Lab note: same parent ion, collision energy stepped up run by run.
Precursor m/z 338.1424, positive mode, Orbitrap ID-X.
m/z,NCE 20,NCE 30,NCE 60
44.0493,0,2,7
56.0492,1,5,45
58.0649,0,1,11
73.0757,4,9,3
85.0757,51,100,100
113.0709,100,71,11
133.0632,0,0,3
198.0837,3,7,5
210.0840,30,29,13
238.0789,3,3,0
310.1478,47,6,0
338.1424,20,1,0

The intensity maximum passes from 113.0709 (C5H9N2O+) at low energy to 85.0757 (C4H9N2+) at high energy.
- Give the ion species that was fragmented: [M+H]+
- Major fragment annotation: 310.1478 C14H18F2N5O+; 210.0840 C10H10F2N3+; 113.0709 C5H9N2O+; 85.0757 C4H9N2+; 58.0649 C3H8N+; 56.0492 C3H6N+
- Formula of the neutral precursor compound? C15H17F2N5O2
- 2D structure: O=C1CN(CC(=O)Nc2nn(CC(F)F)c3ccccc23)CCN1
